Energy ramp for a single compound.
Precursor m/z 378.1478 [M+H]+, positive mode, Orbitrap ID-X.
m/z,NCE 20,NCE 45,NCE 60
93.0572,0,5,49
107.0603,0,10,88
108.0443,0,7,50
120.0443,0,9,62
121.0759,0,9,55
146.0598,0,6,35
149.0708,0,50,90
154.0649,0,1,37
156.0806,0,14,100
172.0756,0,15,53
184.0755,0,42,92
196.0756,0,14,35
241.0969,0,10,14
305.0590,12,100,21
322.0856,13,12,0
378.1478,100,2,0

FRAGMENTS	322.0856 C14H16N3O4S+, 305.0590 C14H13N2O4S+, 241.0969 C14H13N2O2+, 149.0708 C8H9N2O+, 146.0598 C9H8NO+, 121.0759 C7H9N2+, 120.0443 C7H6NO+, 107.0603 C6H7N2+
FORMULA	C18H23N3O4S
SMILES	CCC(C)NS(=O)(=O)c1ccc(OCC(=O)NCc2ccncc2)cc1
